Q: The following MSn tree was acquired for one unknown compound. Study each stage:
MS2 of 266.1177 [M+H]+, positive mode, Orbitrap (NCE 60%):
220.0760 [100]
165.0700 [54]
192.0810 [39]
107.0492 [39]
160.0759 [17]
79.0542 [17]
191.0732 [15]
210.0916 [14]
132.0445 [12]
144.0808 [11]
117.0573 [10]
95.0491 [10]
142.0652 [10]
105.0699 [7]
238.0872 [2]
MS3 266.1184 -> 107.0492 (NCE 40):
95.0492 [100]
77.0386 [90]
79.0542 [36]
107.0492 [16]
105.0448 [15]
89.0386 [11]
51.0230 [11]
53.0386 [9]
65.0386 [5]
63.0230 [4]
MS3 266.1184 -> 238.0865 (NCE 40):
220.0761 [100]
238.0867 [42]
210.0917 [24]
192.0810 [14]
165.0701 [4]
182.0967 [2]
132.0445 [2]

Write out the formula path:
C17H16NO2+ -(C10H9NO)-> C7H7O+
C17H16NO2+ -(C2H4)-> C15H12NO2+
FORMULA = C17H15NO2
SMILES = O(CC)c1ccccc1C=C1C(=O)Nc2ccccc21
